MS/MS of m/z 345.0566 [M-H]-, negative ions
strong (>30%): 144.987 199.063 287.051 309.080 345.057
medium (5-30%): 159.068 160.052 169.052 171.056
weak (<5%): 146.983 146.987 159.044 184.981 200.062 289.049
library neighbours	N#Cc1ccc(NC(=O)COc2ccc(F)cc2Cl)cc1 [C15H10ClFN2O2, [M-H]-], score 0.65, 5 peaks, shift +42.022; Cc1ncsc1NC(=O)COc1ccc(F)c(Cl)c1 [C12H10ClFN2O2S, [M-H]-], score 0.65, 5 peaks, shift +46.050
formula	C16H12ClFN4O2
smiles	c1(OCC(=O)Nc2ccc(-c3nnc[nH]3)cc2)ccc(F)cc1Cl
name	2-(2-chloro-4-fluorophenoxy)-N-[4-(4H-1,2,4-triazol-3-yl)phenyl]acetamide
instrument	Bruker timsTOF Pro 2
collision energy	20 eV
ccs	182.9
